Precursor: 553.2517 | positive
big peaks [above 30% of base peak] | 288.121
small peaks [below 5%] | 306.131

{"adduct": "[2M+Na]+", "neutral_mass": "265.1314", "formula": "C14H19NO4", "rdbe": "6", "instrument": "Bruker timsTOF Pro 2", "collision_energy": "20 eV", "ccs": "239.4"}
